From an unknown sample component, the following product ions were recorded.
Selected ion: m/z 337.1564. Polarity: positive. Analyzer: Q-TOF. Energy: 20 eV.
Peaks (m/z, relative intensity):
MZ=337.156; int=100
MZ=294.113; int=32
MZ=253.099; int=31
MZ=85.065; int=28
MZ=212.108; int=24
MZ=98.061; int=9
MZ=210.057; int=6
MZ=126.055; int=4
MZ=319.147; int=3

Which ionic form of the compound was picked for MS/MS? [M+H]+. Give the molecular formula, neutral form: C17H21FN2O4. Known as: N-{5-fluoro-2-[(oxolan-2-yl)methoxy]phenyl}-1-methyl-5-oxopyrrolidine-3-carboxamide. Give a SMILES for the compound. CN1CC(C(=O)Nc2cc(F)ccc2OCC2CCCO2)CC1=O.
